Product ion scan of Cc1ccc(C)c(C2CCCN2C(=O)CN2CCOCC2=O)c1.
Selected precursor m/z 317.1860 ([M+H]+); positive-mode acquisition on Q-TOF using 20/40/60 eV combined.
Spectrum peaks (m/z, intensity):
86.0608(649) C4H8NO+
114.0555(828) C5H8NO2+
119.0862(26) C9H11+
129.0704(35) C10H9+
131.0858(22) C10H11+
142.0504(1000) C6H8NO3+
144.0944(50) C11H12+
159.1175(256) C12H15+
176.1438(816) C12H18N+
317.1865(114) C18H25N2O3+
